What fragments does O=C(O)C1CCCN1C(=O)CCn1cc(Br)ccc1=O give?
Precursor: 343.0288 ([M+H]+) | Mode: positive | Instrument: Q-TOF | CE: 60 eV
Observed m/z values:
227.9633/3
173.9559/100 "C5H5BrNO+"
155.9452/30 "C5H3BrN+"
124.0758/27 "C7H10NO+"
116.0709/26 "C5H10NO2+"
78.0340/3 "C5H4N+"
70.0658/98 "C4H8N+"
